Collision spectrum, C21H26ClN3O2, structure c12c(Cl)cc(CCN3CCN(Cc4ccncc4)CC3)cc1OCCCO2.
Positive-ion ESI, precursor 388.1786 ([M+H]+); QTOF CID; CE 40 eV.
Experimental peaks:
190.135 [100] [C11H16N3+]
211.053 [98] [C11H12ClO2+]
147.093 [41]
183.021 [40] [C9H8ClO2+]
153.011 [16] [C8H6ClO+]
169.006 [14] [C8H6ClO2+]
388.180 [14] [C21H27ClN3O2+]
125.016 [10] [C7H6Cl+]
99.093 [9] [C5H11N2+]
171.021 [7] [C8H8ClO2+]
170.013 [7]
176.084 [6]
